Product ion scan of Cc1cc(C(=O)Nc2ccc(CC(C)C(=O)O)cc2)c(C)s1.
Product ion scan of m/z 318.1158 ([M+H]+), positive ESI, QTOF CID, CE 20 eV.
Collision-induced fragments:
INTENSE [over 30%]	139.022 [C7H7OS+] 244.079 [C14H14NOS+] 318.116 [C17H20NO3S+]
MODERATE [5 to 30%]	113.042 [C6H9S+] 246.075 272.111 [C16H18NOS+] 300.106 [C17H18NO2S+]
FAINT [up to 5%]	206.081 [C11H12NO3+]
